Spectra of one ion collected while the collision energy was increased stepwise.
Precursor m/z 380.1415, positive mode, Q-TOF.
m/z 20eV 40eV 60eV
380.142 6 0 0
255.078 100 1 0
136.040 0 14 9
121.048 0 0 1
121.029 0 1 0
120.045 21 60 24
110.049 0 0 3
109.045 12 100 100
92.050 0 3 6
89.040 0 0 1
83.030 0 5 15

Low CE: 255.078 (C14H11N2O3+) most intense. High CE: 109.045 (C7H6F+) most intense.
{"adduct": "[M+H]+", "fragments": "255.078 C14H11N2O3+, 120.045 C7H6NO+, 109.045 C7H6F+", "formula": "C21H18FN3O3", "smiles": "Cc1cc(=O)[nH]cc1C(=O)Nc1ccc(C(=O)NCc2ccc(F)cc2)cc1"}
